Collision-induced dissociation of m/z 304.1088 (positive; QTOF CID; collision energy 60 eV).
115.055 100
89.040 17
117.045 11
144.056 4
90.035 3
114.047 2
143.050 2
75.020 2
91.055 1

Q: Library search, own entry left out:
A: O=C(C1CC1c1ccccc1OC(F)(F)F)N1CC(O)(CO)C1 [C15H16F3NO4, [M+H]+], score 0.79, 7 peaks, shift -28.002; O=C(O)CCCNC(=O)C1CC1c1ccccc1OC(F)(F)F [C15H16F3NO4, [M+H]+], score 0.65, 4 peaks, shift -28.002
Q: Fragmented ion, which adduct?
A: [M+H]+
Q: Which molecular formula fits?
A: C18H13N3O2
Q: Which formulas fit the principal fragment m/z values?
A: 144.056 C8H6N3+; 115.055 C9H7+
Q: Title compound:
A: 3-phenylprop-2-yn-1-yl 6-(1H-pyrazol-1-yl)pyridine-2-carboxylate
Q: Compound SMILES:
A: O=C(OCC#Cc1ccccc1)c1cccc(-n2cccn2)n1
